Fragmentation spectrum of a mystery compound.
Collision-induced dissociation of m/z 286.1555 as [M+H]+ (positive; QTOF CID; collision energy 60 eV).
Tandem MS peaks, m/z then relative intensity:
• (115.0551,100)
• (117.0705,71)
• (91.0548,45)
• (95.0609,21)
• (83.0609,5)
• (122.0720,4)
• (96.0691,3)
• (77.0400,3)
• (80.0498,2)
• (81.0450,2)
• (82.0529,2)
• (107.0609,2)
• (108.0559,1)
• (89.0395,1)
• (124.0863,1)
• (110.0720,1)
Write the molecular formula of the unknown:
C16H19N3O2
Which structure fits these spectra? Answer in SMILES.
Cn1nccc1C(CO)NC(=O)C1Cc2ccccc2C1
